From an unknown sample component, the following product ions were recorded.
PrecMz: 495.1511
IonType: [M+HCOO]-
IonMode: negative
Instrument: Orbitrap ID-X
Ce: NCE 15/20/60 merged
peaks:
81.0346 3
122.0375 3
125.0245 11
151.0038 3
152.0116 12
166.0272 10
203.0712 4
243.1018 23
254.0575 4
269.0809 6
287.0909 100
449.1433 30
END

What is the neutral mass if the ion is [M+HCOO]-? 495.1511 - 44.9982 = 450.1529 Da.
Candidates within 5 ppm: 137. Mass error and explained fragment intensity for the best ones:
C17H23N8O5P 0.0 ppm, 100%
C18H23ClN8O4 -0.4 ppm, 100%
C18H22F4N4O5 +0.6 ppm, 100%
C22H26O10 +0.7 ppm, 100%
C16H19FN10O5 +1.1 ppm, 100%
Rather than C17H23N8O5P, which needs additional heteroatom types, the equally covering C22H26O10 is selected (+0.7 ppm, RDBE 10).
Annotated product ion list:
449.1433 C22H25O10-, loss of formic acid from the adduct (CH2O2)
287.0909 C16H15O5-, loss of C7H12O7
269.0809 C16H13O4-, loss of C7H14O8
254.0575 C15H10O4-, loss of C8H17O8
243.1018 C15H15O3-, loss of C8H12O9
166.0272 C8H6O4-, loss of C15H21O8
125.0245 C6H5O3-, loss of C17H22O9
These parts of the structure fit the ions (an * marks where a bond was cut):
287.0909 *Oc1cc(OC)cc(O)c1C(=O)CCc1ccc(O)cc1
269.0809 *c1cc(OC)cc(O)c1C(=O)CCc1ccc(O)cc1
243.1018 *c1cc(*)c(C(=O)CCc2ccc(O)cc2)c(O)c1
166.0272 *Oc1cc(OC)cc(O)c1C(*)=O
Hit: Asebotin, C22H26O10, COc1cc(O)c(C(=O)CCc2ccc(O)cc2)c(OC2OC(CO)C(O)C(O)C2O)c1
Compound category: Flavonoids / Flavonoid glycosides
